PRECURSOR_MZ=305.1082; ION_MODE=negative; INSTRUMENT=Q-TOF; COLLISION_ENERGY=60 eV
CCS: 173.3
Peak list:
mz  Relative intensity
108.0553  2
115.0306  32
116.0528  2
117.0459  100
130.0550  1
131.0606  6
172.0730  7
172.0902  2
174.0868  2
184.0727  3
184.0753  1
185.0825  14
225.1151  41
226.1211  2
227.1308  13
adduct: [M-H]-
neutral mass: 306.1150
precursor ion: C14H17N4O2S-
formula: C14H18N4O2S
rdbe: 8
smiles: CS(=O)(=O)Nc1cccc(-c2nnc3n2CCCCC3)c1
